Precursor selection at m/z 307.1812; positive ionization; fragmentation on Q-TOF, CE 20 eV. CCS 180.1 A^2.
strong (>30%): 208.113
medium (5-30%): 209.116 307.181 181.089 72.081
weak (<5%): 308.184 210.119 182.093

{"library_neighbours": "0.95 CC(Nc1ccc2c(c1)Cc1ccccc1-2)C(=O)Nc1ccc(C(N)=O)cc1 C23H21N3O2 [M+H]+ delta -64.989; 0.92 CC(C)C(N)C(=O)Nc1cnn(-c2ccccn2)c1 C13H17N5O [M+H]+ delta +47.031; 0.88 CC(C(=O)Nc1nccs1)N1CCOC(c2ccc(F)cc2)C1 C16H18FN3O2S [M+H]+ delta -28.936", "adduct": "[M+H]+", "candidate_formulas": "C20H22N2O (+2.3 ppm), C10H20F2N8O (+3.6 ppm), C19H27ClO (-3.7 ppm); 18 CHNOPSFCl formulas within 10 ppm", "formula": "C20H22N2O", "fragments": "208.113 C15H14N+, 181.089 C13H11N+, 72.081 C4H10N+", "smiles": "CC(Nc1ccc2c(c1)Cc1ccccc1-2)C(=O)N1CCCC1", "name": "2-[(9H-fluoren-2-yl)amino]-1-(pyrrolidin-1-yl)propan-1-one"}
